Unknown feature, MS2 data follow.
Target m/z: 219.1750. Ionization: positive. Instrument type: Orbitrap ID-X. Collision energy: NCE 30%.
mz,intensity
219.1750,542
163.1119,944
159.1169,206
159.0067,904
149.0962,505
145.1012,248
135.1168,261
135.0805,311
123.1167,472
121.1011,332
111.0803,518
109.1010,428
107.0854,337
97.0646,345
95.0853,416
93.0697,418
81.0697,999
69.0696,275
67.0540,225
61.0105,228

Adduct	[M+H]+
Formula	C15H22O
Groups	ketone
Smiles	C=C(C)C1CCC2=CC(=O)CC(C)C2(C)C1
Name	Nootkatone
